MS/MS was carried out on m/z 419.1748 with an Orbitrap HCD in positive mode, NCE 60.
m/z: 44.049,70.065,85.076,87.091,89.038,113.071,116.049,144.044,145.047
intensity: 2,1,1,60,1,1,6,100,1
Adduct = [M+H]+
Neutral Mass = 418.1675
Candidate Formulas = C20H26N4O4S (+0.1 ppm), C16H29ClF2N2O6 (-1.7 ppm), C22H27ClN2O4 (+3.8 ppm); 77 CHNOPSFCl formulas within 5 ppm
Formula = C20H26N4O4S
Smiles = COC(=O)C(CCSC)NC(=O)N1CCN(C(=O)c2c[nH]c3ccccc23)CC1
